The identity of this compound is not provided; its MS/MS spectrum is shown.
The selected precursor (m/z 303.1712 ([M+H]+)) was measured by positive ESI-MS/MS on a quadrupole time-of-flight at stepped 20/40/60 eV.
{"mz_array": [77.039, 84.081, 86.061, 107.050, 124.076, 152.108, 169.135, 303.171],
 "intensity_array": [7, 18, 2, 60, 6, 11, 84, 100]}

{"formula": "C17H22N2O3", "smiles": "O=C(Cc1ccc(O)cc1)N1CCC(N2CCCC2=O)CC1"}
